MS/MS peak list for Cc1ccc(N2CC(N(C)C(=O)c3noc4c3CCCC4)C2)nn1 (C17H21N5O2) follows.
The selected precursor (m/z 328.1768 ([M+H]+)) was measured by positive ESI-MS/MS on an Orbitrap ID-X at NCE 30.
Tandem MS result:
* (110.0707 111) (C5H8N3+)
* (122.0706 739) (C6H8N3+)
* (135.0786 43) (C7H9N3+)
* (146.0706 52) (C8H8N3+)
* (148.0863 999) (C8H10N3+)
* (177.1018 39) (C10H13N2O+)
* (179.1172 76) (C10H15N2O+)
* (189.1017 116) (C11H13N2O+)
* (191.1172 87) (C11H15N2O+)
* (207.1125 181) (C11H15N2O2+)
* (219.1124 191) (C12H15N2O2+)
* (328.1766 779) (C17H22N5O2+)
